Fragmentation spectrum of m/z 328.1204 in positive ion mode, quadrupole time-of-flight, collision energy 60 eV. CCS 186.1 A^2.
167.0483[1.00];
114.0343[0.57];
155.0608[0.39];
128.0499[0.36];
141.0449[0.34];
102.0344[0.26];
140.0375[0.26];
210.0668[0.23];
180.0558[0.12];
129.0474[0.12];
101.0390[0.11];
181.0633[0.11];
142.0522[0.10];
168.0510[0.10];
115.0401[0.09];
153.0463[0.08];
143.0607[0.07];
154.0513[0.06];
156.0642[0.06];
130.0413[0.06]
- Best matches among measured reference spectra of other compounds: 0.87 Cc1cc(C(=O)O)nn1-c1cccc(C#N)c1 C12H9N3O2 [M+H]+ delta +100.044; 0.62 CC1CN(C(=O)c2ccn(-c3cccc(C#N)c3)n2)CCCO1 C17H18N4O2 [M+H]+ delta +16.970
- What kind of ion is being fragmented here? [M+H]+
- Which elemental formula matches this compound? C19H13N5O
- Main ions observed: 210.0668 C12H8N3O+, 155.0608 C10H7N2+, 102.0344 C7H4N+
- Which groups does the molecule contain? nitrile; benzene ring; pyrazole
- Tentative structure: Cc1cc(-c2nc(-c3ccccc3)no2)nn1-c1cccc(C#N)c1
